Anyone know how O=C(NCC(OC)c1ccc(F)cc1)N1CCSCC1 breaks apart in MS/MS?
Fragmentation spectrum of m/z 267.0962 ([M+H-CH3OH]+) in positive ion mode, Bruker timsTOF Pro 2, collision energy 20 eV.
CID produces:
tall, above 30% of base peak:
104.0529 [C4H10NS+]	130.0324 [C5H8NOS+]
medium, 5-30%:
132.0282	197.0603	267.0965 [C13H16FN2OS+]
short, below 5%:
87.0261 [C4H7S+]
CCS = 160.4
